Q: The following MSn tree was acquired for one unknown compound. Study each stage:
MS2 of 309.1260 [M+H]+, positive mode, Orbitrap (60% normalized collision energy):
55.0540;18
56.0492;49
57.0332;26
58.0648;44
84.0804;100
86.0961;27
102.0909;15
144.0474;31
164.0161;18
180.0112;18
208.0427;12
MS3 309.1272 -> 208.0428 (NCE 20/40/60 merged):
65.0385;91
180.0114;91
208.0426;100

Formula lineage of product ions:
C15H21N2O3S+ -(C5H11NO)-> C10H10NO2S+
Formula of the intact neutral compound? C15H20N2O3S
Top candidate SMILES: C(=O)(OCC)c1ccc(NC(=S)N2CCC(O)CC2)cc1
